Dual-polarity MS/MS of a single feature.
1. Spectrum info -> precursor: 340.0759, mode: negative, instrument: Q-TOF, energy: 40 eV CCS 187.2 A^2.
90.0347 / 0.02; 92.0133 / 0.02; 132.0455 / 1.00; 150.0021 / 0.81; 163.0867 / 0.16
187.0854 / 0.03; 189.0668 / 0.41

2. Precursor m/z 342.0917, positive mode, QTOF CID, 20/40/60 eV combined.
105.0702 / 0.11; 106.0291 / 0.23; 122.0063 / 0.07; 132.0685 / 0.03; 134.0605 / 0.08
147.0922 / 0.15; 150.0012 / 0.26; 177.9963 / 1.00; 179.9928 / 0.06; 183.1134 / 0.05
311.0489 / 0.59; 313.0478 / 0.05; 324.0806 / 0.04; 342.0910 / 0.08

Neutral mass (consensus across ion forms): 341.0832 from 340.0759 as [M-H]-, 341.0844 from 342.0917 as [M+H]+
formula	C17H15N3O3S
fragments	from the [M+H]+ precursor, 311.0489 C16H11N2O3S+; 177.9963 C8H4NO2S+; 150.0012 C7H4NOS+; 147.0922 C9H11N2+; 134.0605 C8H8NO+
smiles	CNC(=O)c1ccc(C)c(NC(=O)c2csc(-c3ccoc3)n2)c1
